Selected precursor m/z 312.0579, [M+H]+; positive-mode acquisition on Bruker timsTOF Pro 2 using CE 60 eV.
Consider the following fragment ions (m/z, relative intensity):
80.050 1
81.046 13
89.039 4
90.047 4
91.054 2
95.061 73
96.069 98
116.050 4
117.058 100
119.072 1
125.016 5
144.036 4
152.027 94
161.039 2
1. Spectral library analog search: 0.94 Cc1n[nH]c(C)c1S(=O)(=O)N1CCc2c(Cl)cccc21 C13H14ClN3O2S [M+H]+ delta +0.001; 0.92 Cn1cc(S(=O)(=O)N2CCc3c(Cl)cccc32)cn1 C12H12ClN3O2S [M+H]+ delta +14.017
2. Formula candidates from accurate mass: C8H17ClF2NO5P (+1.7 ppm), C13H14ClN3O2S (+3.5 ppm), C9H18N3O3PS2 (-6.7 ppm), C9H12F2N3O5P (+7.6 ppm), C14H9N5O2S (+9.4 ppm); 71 CHNOPSFCl formulas within 10 ppm
3. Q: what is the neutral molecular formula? C13H14ClN3O2S
4. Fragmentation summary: 152.027 C6H6N3S+; 117.058 C8H7N+; 96.069 C5H8N2+
5. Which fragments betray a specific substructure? 125.016 = chlorobenzyl, 91.054 = benzyl/tropylium
6. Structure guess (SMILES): Cc1n[nH]c(C)c1S(=O)(=O)N1CCc2cc(Cl)ccc21
